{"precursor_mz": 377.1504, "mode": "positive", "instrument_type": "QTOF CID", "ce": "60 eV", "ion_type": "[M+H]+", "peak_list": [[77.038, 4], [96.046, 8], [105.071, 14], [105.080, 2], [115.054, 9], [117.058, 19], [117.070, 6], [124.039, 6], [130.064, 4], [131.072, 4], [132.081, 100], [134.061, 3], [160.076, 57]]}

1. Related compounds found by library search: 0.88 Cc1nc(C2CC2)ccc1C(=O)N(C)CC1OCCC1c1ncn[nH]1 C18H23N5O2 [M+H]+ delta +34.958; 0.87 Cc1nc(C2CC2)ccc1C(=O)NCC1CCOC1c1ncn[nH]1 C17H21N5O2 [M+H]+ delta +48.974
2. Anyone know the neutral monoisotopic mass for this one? 376.1423
3. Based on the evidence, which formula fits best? C22H20N2O4
4. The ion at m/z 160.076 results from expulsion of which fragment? C12H11NO3
5. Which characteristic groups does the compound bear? amide; lactam; benzene ring; furan
6. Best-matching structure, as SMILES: CC(NC(=O)c1occc1COc1ccccc1)c1ccc2c(c1)CC(=O)N2
